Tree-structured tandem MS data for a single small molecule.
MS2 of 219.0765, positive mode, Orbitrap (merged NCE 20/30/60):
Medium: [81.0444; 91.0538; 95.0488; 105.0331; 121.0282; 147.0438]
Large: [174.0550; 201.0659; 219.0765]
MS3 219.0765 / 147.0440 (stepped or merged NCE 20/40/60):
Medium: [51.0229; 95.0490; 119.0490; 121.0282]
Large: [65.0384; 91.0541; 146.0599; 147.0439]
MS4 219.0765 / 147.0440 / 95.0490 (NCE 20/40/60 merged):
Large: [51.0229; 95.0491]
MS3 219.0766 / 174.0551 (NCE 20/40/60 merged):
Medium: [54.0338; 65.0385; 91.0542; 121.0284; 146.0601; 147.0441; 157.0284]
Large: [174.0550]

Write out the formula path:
C11H11N2O3+, minus CH3NO gives C10H8NO2+
Which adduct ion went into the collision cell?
[M+H]+
Identify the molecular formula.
C11H10N2O3
Proposed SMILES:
c1(Oc2cnn(C)c2)ccccc1C(=O)O
